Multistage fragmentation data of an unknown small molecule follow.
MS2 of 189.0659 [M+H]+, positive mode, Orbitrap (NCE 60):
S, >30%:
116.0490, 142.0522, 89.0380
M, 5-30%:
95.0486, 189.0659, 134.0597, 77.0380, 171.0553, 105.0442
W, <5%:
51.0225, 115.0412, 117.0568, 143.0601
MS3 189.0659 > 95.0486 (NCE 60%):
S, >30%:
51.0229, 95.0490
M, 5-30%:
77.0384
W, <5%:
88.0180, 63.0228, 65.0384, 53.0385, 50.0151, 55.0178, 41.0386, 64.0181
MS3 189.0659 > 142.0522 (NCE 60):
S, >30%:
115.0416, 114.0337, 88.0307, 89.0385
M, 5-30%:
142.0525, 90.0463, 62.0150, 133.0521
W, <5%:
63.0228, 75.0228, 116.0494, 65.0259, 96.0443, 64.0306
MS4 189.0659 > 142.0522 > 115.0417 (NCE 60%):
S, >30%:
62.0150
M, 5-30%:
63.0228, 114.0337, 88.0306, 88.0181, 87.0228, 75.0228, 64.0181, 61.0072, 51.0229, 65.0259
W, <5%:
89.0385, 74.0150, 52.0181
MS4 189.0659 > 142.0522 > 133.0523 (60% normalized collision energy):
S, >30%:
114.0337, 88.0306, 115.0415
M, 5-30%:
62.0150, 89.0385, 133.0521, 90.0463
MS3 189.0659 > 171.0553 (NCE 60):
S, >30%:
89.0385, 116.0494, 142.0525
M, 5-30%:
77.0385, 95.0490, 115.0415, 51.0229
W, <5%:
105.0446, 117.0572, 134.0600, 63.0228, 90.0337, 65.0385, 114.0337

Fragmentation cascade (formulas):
C10H9N2O2+ -(CH3O2)-> C9H6N2+ -(CHN)-> C8H5N+
C10H9N2O2+ -(H2O)-> C10H7N2O+
Q: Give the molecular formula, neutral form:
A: C10H8N2O2
Q: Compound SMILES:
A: O=C(O)c1ccn(-c2ccccc2)n1
Q: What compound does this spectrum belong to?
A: 1-phenyl-1H-pyrazole-3-carboxylic acid
